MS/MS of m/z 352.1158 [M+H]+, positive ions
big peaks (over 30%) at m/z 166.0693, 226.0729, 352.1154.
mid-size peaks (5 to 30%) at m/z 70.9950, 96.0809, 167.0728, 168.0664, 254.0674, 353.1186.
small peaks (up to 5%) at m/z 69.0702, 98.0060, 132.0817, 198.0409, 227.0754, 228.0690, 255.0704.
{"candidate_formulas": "C10H19Cl2N9O (-1.2 ppm), C16H21N3O2S2 (+2.9 ppm), C12H21N3O7S (-4.3 ppm), C15H20F3NO3S (-8.8 ppm), C16H18FN3O3S (+9.2 ppm); 89 CHNOPSFCl formulas within 10 ppm", "formula": "C16H21N3O2S2", "fragments": "254.0674 C12H16NOS2+; 226.0729 C11H16NS2+; 166.0693 C9H12NS+; 98.0060 C4H4NS+; 70.9950 C3H3S+", "rdbe": "8", "groups": "amide, thioether, thiazole", "smiles": "n1oc(C)cc1NC(=O)C(C)SCc1csc(C2CCCC2)n1", "name": "2-{[(2-cyclopentyl-1,3-thiazol-4-yl)methyl]sulfanyl}-N-(5-methyl-1,2-oxazol-3-yl)propanamide", "instrument": "Bruker timsTOF Pro 2", "collision_energy": "stepped 20/40/60 eV", "ccs": "180.2"}
